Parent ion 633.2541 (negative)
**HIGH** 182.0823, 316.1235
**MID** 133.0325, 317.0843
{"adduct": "[2M-H]-", "neutral_mass": "317.1297", "formula": "C14H23NO5S", "fragments": "316.1235 C14H22NO5S-; 182.0823 C9H12NO3-; 133.0325 C5H9O2S-", "smiles": "S(=O)(=O)(CCC(=O)N1CCC(C)(C(=O)O)C1)C1CCCC1", "instrument": "Bruker timsTOF Pro 2", "collision_energy": "20/40/60 eV combined", "ccs": "239.0"}
